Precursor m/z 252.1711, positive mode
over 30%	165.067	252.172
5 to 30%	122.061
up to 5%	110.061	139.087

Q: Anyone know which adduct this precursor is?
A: [M+H]+
Q: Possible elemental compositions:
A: C13H21N3O2 (+1.8 ppm), C10H22FN3O3 (-2.8 ppm), C11H26NO3P (-4.8 ppm), C8H22ClN7 (+5.2 ppm); 5 CHNOPSFCl formulas within 10 ppm
Q: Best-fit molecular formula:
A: C13H21N3O2
Q: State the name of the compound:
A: 1-[(6-methoxypyridin-3-yl)methyl]-3-(pentan-3-yl)urea
Q: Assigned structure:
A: CCC(CC)NC(=O)NCc1ccc(OC)nc1
Q: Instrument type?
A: Bruker timsTOF Pro 2
Q: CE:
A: 20 eV
Q: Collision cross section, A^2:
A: 164.8
